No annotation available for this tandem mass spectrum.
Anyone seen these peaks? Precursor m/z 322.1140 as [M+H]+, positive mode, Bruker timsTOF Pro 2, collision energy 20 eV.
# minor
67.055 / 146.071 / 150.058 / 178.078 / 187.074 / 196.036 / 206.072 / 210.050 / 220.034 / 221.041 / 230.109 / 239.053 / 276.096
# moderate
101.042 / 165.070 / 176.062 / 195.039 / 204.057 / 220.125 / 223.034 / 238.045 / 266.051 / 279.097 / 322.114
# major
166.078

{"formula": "C14H16FN5OS", "smiles": "C=C(C)CSCC(=O)Nc1cc(-n2nnnc2C)ccc1F"}
